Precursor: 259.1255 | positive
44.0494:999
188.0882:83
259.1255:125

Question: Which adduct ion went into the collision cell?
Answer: [M+H]+
Question: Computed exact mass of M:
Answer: 258.1180
Question: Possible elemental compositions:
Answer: C12H16F2N2O2 (+0.9 ppm), C13H20FO2P (-1.1 ppm), C17H19Cl (+2.7 ppm), C15H18N2S (-3.3 ppm), C7H17ClF2N6 (+4.2 ppm); 7 CHNOPSFCl formulas within 5 ppm
Question: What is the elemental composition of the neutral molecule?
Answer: C12H16F2N2O2
Question: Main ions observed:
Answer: 188.0882 C9H12F2NO+, 44.0494 C2H6N+
Question: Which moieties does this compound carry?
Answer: amide; primary amine; benzene ring
Question: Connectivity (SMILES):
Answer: Cc1ccc(NC(=O)C(C)N)cc1OCC(F)F
Question: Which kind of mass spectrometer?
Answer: Orbitrap ID-X
Question: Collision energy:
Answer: NCE 15/20/60 merged
